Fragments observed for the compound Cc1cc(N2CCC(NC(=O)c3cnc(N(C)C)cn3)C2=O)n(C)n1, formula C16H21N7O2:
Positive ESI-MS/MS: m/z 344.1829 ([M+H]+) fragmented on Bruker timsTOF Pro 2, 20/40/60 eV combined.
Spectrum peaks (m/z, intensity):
pk 83.061 31; pk 95.061 350; pk 97.077 24; pk 107.061 23; pk 122.072 117; pk 124.088 602; pk 150.067 884; pk 150.104 122; pk 152.119 89; pk 178.098 22; pk 326.173 35; pk 344.184 999
Ion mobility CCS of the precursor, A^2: 188.4
